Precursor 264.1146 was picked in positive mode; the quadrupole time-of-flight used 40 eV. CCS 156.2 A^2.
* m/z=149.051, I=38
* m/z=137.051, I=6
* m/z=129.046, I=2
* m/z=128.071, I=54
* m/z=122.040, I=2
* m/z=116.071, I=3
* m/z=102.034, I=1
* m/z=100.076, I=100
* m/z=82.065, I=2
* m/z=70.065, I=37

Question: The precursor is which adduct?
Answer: [M+H]+
Question: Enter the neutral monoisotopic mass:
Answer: 263.1070
Question: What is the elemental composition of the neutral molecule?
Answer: C13H14FN3O2
Question: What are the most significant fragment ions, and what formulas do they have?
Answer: 149.051 C8H6FN2+; 137.051 C7H6FN2+; 128.071 C6H10NO2+; 100.076 C5H10NO+; 70.065 C4H8N+
Question: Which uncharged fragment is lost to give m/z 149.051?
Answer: C5H9NO2
Question: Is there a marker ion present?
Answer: 70.065 = pyrrolinium (proline/pyrrolidine immonium)
Question: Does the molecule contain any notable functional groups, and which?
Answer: carboxylic acid, tertiary amine, benzene ring, pyrrolidine, imidazole, aryl fluoride
Question: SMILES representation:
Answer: O=C(O)C1CCCN1Cc1nc2c(F)cccc2[nH]1
